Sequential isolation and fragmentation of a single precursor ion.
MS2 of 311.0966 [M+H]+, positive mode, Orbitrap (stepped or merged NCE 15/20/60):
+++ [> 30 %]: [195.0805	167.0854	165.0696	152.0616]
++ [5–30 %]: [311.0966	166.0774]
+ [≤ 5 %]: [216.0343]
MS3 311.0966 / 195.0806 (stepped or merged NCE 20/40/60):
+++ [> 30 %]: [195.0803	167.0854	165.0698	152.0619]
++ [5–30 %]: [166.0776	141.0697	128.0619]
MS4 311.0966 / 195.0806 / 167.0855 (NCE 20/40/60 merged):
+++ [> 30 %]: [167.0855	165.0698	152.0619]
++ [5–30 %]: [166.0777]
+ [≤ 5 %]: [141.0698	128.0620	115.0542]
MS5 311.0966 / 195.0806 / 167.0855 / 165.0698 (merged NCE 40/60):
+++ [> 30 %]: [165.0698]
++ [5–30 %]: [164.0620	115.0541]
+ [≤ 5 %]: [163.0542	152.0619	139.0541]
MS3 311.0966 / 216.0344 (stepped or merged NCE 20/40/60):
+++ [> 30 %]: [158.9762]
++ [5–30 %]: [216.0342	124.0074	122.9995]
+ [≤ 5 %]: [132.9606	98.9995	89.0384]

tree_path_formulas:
C16H15N4OS+, minus C2H4N4S gives C14H11O+, minus CO gives C13H11+, minus H2 gives C13H9+
Determine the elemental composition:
C16H14N4OS
Translate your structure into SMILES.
Cn1nnnc1SC(C(=O)c1ccccc1)c1ccccc1
Which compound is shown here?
2-(1-methyltetrazol-5-yl)sulfanyl-1,2-diphenylethanone
